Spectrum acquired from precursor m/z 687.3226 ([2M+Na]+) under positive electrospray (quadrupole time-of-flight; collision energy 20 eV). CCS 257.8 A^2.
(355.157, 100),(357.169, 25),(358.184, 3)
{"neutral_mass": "332.1671", "formula": "C17H24N4OS"}
